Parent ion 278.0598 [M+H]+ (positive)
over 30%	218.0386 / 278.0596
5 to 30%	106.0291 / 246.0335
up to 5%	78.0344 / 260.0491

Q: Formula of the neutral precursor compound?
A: C12H11N3O3S
Q: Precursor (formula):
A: C12H12N3O3S+
Q: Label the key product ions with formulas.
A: 246.0335 C11H8N3O2S+, 218.0386 C10H8N3OS+, 106.0291 C6H4NO+, 78.0344 C5H4N+
Q: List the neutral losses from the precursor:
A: CH4O (methanol) to 246.0335
Q: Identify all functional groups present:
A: ester, amide, methoxy, pyridine, thiazole
Q: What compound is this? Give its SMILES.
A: COC(=O)Cc1csc(NC(=O)c2ccccn2)n1
Q: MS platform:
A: Bruker timsTOF Pro 2
Q: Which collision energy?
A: 20 eV
Q: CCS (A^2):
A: 159.6
